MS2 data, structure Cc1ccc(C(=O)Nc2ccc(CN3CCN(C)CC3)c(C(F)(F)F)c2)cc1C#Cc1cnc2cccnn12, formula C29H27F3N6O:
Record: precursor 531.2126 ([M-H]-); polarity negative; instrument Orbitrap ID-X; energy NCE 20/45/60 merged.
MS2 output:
Dominant:
231.0794,432.1199,531.2107 [C29H26F3N6O-]
Intermediate:
160.0197,180.0259,200.0321,230.0717 [C15H8N3-],232.0875 [C15H10N3-],263.0692 [C15H10F3O-],431.1120 [C24H14F3N4O-]
Minor:
41.9982 [CNO-],199.0246,234.0666,298.1174 [C14H15F3N3O-]
